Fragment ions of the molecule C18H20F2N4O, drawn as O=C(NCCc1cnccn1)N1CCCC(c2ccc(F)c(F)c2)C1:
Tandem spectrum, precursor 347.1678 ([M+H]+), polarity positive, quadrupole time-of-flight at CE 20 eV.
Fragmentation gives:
#m/z Intensität
107.0611 0.05
150.0668 1.00
198.1097 0.79
224.0892 0.15
347.1688 0.27
